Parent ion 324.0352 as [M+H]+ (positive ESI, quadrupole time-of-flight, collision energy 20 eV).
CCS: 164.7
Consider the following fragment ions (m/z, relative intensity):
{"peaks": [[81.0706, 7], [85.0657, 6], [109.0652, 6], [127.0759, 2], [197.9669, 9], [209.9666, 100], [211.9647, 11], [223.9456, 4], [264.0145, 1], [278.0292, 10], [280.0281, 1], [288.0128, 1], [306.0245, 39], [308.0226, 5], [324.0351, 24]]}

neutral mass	323.0269
precursor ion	C13H15BrN3O2+
fragments	306.0245 C13H13BrN3O+, 278.0292 C12H13BrN3+, 209.9666 C7H5BrN3+, 197.9669 C6H5BrN3+, 109.0652 C7H9O+, 85.0657 C5H9O+, 81.0706 C6H9+
neutral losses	H2O (water) to 306.0245, CH2O2 (formic acid (or H2O + CO)) to 278.0292
formula	C13H14BrN3O2
rdbe	8
groups	carboxylic acid, aniline nitrogen, nitrile, pyridine, aryl bromide
smiles	c1(C#N)cc(Br)cnc1NCC(CC(=O)O)C1CC1
name	4-[(5-bromo-3-cyanopyridin-2-yl)amino]-3-cyclopropylbutanoic acid
